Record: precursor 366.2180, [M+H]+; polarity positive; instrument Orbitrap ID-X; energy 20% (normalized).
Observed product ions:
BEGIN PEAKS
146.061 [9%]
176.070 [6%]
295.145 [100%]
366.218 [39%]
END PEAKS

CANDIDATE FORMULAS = C15H27N9S (-0.8 ppm), C19H28FN3O3 (-2.0 ppm), C20H32NO3P (-3.4 ppm); 17 CHNOPSFCl formulas within 5 ppm
FORMULA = C19H28FN3O3
PRECURSOR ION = C19H29FN3O3+
FRAGMENTS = 295.145 C15H20FN2O3+, 146.061 C6H9FNO2+
NEUTRAL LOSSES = C4H9N (pyrrolidine) to 295.145
SMILES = COc1ccccc1C(CNC(=O)N1CCC(F)(CO)C1)N1CCCC1
